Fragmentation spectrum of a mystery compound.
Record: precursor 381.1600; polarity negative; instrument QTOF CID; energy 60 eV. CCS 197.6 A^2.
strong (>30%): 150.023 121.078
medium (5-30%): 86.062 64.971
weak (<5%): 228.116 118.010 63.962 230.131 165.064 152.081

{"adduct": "[M-H]-", "neutral_mass": "382.1675", "precursor_ion": "C17H25N4O4S-", "fragments": "230.131 C13H16N3O-; 150.023 C4H8NO3S-; 121.078 C7H9N2-; 86.062 C4H8NO-; 64.971 HO2S-; 63.962 O2S-", "formula": "C17H26N4O4S", "smiles": "O=C(c1[nH]nc2c1CCCC2)N1CCCC(S(=O)(=O)N2CCOCC2)C1"}
